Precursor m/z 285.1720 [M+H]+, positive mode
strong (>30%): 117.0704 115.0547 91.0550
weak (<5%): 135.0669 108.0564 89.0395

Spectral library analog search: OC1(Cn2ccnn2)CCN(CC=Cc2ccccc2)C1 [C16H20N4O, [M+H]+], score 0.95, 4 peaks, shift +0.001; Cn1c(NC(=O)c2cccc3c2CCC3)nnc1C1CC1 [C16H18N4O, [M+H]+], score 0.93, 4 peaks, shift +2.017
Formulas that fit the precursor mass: C16H20N4O (+3.6 ppm), C12H25FO6 (+4.2 ppm), C15H24O5 (+8.3 ppm); 16 CHNOPSFCl formulas within 10 ppm
Which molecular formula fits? C16H20N4O
Molecular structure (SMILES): COC1CC(c2ncn[nH]2)N(CC=Cc2ccccc2)C1
Which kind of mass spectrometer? Bruker timsTOF Pro 2
Which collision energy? 60 eV
Collision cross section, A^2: 171.1
